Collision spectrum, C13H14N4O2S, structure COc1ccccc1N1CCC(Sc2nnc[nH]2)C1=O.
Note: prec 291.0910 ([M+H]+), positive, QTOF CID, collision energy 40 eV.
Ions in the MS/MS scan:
120.0452 : 10,
121.0529 : 23,
130.0663 : 4,
131.0732 : 3,
136.0765 : 100,
146.0603 : 3,
147.0679 : 5,
160.0764 : 9,
162.0922 : 8,
188.0710 : 3,
222.0591 : 12
CCS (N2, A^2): 164.3
